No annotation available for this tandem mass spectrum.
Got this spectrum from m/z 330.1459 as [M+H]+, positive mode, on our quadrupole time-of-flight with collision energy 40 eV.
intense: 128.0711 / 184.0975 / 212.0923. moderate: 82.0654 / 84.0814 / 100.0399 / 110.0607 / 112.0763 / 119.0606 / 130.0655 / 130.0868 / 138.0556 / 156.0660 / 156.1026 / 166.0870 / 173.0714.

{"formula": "C17H19N3O4", "name": "1-[3-(3-phenyl-1,2,4-oxadiazol-5-yl)propanoyl]piperidine-4-carboxylic acid", "smiles": "c1ccccc1-c1noc(CCC(=O)N2CCC(C(=O)O)CC2)n1"}
